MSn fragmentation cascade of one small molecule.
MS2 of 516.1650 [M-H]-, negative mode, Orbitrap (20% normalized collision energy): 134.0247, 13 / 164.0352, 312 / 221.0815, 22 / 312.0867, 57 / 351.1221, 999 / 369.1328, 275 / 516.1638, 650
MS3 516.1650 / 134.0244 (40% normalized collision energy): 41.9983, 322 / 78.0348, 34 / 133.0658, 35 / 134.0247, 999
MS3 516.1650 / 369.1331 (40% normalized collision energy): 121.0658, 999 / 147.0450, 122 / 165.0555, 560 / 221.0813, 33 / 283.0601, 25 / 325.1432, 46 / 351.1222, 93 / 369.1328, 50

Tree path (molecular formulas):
C29H26NO8-, minus C22H22O6 gives C7H4NO2-
C29H26NO8-, minus C8H5NO2 gives C21H21O6-
{"formula": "C29H27NO8", "smiles": "O=C(O)CCc1cc(C(=O)c2ccc(OC3CCCC3)cc2O)ccc1OCc1ccc2c(=O)[nH]oc2c1"}
